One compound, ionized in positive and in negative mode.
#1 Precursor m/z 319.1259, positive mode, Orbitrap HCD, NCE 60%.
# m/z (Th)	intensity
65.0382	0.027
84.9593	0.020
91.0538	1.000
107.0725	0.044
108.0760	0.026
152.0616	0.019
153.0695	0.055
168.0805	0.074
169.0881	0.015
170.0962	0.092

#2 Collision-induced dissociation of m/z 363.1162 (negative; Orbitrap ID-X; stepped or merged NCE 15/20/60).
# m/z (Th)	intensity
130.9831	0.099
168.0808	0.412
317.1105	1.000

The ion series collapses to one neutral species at 318.1186 from 319.1259 as [M+H]+; 318.1180 from 363.1162 as [M+HCOO]-.
So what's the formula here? C20H18N2S. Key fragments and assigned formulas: from the [M+H]+ precursor, 170.0962 C12H12N+, 168.0805 C12H10N+, 153.0695 C12H9+, 107.0725 C7H9N+, 91.0538 C7H7+. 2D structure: S=C(NCc1ccccc1)Nc1ccc(-c2ccccc2)cc1.
